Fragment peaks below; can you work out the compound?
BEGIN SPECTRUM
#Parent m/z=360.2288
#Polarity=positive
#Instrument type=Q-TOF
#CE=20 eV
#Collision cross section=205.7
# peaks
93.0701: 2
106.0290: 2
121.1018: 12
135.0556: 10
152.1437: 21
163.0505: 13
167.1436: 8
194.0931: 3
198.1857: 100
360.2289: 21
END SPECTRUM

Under [M+H]+, neutral M equals 360.2288 - 1.0073 = 359.2215 Da.
Got 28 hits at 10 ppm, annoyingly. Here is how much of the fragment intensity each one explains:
C13H29N9OS -0.2 ppm, 92%
C20H29N3O3 +1.8 ppm, 100%
C14H30N7O2P +4.6 ppm, 92%
Best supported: C20H29N3O3, mass error +1.8 ppm, RDBE 8.
Fragments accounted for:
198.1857 C12H24NO+, loss of C8H6N2O2
167.1436 C11H19O+, loss of C9H11N3O2
163.0505 C8H7N2O2+, loss of C12H23NO
152.1437 C10H18N+, loss of C10H12N2O3
135.0556 C7H7N2O+, loss of C13H23NO2
121.1018 C9H13+, loss of C11H17N3O3
Candidate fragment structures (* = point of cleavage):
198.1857 *N(C)C1CC(OCC)C12CCCCC2
167.1436 *C1CC(OCC)C12CCCCC2
163.0505 *C(=O)CNC(=O)c1cccnc1
152.1437 *C1CC(N(*)C)C12CCCCC2
All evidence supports C20H29N3O3 with the connectivity CCOC1CC(N(C)C(=O)CNC(=O)c2cccnc2)C12CCCCC2.
